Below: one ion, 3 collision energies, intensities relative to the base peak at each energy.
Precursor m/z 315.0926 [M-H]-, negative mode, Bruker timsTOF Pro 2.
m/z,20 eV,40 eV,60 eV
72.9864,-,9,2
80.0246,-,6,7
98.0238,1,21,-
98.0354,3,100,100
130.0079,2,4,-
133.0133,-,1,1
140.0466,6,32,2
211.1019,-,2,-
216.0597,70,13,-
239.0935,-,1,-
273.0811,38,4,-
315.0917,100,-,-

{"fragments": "273.0811 C13H13N4OS-; 216.0597 C11H10N3S-; 98.0238 C4H4NO2-", "formula": "C15H16N4O2S", "smiles": "CC(=O)NCC(=O)Nc1nnc(C2(c3ccccc3)CC2)s1"}
